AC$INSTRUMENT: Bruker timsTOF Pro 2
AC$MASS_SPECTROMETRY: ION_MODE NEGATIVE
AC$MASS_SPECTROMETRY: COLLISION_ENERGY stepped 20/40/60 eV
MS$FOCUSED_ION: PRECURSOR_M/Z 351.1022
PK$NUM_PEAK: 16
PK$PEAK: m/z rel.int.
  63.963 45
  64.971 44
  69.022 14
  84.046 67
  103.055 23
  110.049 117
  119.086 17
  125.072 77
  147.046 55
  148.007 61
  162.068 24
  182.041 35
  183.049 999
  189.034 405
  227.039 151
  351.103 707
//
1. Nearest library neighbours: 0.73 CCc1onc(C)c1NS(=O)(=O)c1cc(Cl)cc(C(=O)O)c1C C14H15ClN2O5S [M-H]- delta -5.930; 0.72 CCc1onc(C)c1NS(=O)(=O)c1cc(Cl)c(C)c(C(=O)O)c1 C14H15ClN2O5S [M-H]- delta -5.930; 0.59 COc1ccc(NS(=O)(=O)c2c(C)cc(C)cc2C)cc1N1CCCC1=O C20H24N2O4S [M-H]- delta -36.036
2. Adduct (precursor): [M-H]-
3. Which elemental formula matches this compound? C16H20N2O5S
4. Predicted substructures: carboxylic acid; sulfonamide; benzene ring
5. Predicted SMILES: Cc1noc(C)c1N(C)S(=O)(=O)c1cc(C(=O)O)ccc1C(C)C
6. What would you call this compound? 3-[(3,5-dimethyl-1,2-oxazol-4-yl)(methyl)sulfamoyl]-4-(propan-2-yl)benzoic acid
